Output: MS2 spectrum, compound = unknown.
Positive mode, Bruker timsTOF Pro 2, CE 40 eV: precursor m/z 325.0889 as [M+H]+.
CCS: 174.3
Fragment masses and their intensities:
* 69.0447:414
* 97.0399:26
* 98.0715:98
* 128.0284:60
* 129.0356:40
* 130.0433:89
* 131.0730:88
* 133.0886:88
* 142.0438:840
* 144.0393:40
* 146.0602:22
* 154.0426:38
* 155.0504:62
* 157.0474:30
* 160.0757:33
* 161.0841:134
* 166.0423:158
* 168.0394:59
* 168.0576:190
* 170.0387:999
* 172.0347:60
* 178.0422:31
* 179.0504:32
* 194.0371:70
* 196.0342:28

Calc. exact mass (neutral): 324.0812. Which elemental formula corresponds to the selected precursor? C14H18ClN4OS+. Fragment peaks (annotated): 170.0387 C6H8N3OS+, 168.0576 C9H11ClN+, 166.0423 C9H9ClN+, 142.0438 C5H8N3S+, 133.0886 C9H11N+, 131.0730 C9H9N+, 130.0433 C4H8N3S+, 98.0715 C4H8N3+. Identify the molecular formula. C14H17ClN4OS. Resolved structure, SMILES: Cc1cc(C)c(NC(=O)CSc2nnc(C)n2C)c(Cl)c1. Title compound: N-(2-chloro-4,6-dimethylphenyl)-2-[(4,5-dimethyl-4H-1,2,4-triazol-3-yl)sulfanyl]acetamide.
